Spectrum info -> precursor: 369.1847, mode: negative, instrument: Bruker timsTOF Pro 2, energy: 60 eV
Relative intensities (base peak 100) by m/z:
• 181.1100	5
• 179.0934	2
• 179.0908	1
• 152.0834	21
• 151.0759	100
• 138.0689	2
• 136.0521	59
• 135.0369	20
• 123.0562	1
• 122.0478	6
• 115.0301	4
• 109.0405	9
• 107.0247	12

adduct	[M-H]-
formula	C19H23FN6O
groups	tertiary amine, aniline nitrogen, nitrile, benzene ring, pyrrolidine, pyrimidine, aryl fluoride
smiles	CN(C)c1nc(CN(C)C2CCN(c3cccc(F)c3C#N)C2)cc(=O)[nH]1
